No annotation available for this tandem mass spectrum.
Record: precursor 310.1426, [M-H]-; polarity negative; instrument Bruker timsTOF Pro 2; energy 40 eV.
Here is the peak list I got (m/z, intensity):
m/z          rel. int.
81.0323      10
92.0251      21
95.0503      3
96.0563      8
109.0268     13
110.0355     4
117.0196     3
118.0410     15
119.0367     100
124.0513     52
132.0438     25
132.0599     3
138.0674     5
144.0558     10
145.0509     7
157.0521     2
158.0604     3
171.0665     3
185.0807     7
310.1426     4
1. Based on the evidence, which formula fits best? C15H17N7O
2. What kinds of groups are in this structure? aniline nitrogen, nitrile, piperidine
3. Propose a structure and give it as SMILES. Cn1ccnc(N2CCCC(Nc3cnc(C#N)cn3)C2)c1=O
